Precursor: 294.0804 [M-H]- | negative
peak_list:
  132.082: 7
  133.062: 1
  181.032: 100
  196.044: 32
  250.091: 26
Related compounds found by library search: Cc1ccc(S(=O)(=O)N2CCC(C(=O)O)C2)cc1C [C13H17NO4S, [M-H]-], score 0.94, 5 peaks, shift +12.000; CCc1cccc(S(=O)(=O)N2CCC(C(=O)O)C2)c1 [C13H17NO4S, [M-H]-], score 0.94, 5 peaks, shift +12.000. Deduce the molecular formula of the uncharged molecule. C14H17NO4S. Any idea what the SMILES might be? O=C(O)C1CCN(S(=O)(=O)c2ccc3c(c2)CCC3)C1. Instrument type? Bruker timsTOF Pro 2. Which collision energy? 40 eV. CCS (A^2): 171.3.
